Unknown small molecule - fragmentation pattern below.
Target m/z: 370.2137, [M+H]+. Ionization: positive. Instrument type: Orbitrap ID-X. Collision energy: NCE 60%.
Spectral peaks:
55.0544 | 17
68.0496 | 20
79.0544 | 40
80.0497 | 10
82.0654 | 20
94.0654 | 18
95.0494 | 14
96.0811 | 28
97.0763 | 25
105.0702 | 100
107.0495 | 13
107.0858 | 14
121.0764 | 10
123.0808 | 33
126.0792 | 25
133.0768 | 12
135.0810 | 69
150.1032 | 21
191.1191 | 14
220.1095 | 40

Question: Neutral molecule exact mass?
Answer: 369.2052
Question: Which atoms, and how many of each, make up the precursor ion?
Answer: C21H28N3O3+
Question: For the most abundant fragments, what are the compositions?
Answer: 135.0810 C9H11O+; 123.0808 C8H11O+; 105.0702 C8H9+; 96.0811 C6H10N+; 79.0544 C6H7+
Question: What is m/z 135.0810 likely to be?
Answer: C9H11O+
Question: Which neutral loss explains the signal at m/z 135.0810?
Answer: C12H17N3O2
Question: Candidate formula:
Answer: C21H27N3O3
Question: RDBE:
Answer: 10
Question: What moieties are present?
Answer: amide; benzene ring; pyrrolidine
Question: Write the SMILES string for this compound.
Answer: Cc1ccc(C)c(OCC(=O)N2CCC3CCC32c2nnc(C(C)C)o2)c1
